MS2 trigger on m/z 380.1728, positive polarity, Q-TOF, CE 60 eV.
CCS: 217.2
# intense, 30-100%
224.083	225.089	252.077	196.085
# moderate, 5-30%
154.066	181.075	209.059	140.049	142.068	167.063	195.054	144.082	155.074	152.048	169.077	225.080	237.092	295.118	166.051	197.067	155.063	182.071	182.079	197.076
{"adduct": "[M+H]+", "formula": "C20H21N5O3", "smiles": "C1CNC(=O)C(CC)N1C(=O)c1cccc(-c2cnc3[nH]c(=O)n(C)c3c2)c1", "name": "3-ethyl-4-(3-{1-methyl-2-oxo-1H,2H,3H-imidazo[4,5-b]pyridin-6-yl}benzoyl)piperazin-2-one"}
